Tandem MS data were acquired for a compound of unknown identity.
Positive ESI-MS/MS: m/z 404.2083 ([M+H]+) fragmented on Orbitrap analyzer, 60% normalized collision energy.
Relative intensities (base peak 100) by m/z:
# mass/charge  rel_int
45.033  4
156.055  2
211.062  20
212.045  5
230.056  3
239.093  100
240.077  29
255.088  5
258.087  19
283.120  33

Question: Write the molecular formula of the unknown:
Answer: C23H25N5O2
Question: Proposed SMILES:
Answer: CCN(CCNC(=O)c1cc2c(=O)n(CC)c3ccccc3n2n1)c1ccccc1
Question: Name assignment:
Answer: 5-ETHYL-N-{2-[ETHYL(PHENYL)AMINO]ETHYL}-4-OXO-4H,5H-PYRAZOLO[1,5-A]QUINOXALINE-2-CARBOXAMIDE
